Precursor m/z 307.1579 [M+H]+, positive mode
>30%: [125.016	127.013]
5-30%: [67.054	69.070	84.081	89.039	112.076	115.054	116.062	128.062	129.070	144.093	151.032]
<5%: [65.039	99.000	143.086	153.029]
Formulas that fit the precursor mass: C14H24ClFN2O2 (-1.3 ppm), C17H23ClN2O (+2.4 ppm), C15H27FOS2 (+6.2 ppm), C10H19F5N4O (+8.9 ppm), C8H16F2N10O (+9.7 ppm); 28 CHNOPSFCl formulas within 10 ppm
Chemical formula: C17H23ClN2O
Identify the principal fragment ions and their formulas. 129.070 C10H9+, 125.016 C7H6Cl+, 116.062 C9H8+, 115.054 C9H7+, 67.054 C5H7+
Diagnostic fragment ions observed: 125.016 = chlorobenzyl
Can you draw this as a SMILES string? N1(C(=O)C2CCC(N)C2)CCCC1Cc1ccccc1Cl
Title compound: 3-{2-[(2-chlorophenyl)methyl]pyrrolidine-1-carbonyl}cyclopentan-1-amine
Instrument: Bruker timsTOF Pro 2
Collision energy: 60 eV
Collision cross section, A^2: 167.3
